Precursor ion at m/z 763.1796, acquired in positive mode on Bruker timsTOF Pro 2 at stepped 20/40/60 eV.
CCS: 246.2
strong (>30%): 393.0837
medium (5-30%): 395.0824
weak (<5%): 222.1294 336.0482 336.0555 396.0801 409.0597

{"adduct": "[2M+Na]+", "neutral_mass": "370.0945", "formula": "C17H15ClN6O2", "fragments": "393.0837 C17H15ClN6NaO2+"}
